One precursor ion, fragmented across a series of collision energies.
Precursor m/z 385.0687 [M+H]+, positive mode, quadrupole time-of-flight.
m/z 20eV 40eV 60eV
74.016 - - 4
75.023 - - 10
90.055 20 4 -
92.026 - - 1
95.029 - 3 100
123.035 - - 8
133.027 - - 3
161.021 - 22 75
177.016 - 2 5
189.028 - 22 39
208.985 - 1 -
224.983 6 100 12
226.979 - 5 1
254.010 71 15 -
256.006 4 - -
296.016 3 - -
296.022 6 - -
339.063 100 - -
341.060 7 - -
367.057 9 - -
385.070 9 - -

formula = C13H15F3N2O6S
smiles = CC(NC(=O)CCNS(=O)(=O)c1ccc(OC(F)(F)F)cc1)C(=O)O
name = (2S)-2-{3-[4-(trifluoromethoxy)benzenesulfonamido]propanamido}propanoic acid
